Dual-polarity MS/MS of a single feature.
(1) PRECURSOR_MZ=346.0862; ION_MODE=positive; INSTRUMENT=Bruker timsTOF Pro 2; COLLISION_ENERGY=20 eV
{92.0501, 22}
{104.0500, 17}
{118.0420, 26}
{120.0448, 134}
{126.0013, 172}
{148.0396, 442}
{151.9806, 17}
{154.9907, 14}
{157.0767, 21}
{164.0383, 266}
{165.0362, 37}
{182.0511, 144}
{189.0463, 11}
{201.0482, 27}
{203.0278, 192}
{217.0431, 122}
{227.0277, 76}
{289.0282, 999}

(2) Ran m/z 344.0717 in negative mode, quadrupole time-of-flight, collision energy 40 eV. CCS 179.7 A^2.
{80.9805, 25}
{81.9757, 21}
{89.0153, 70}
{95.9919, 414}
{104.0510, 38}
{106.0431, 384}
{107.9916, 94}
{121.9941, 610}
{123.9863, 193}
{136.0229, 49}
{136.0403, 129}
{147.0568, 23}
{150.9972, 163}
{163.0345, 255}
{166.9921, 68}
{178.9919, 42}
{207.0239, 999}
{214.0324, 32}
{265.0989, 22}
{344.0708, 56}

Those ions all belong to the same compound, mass 345.0789 from 346.0862 as [M+H]+, 345.0790 from 344.0717 as [M-H]-.
Question: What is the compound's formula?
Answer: C16H15N3O4S
Question: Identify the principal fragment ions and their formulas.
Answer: from the [M-H]- precursor, 207.0239 C9H7N2O2S-; 163.0345 C8H7N2S-; 123.9863 C5H2NOS-; 121.9941 C5H2N2S-; 95.9919 C4H2NS-
Question: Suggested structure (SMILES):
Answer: Cc1ccc([N+](=O)[O-])c(C(=O)Nc2sccc2C(=O)NC2CC2)c1
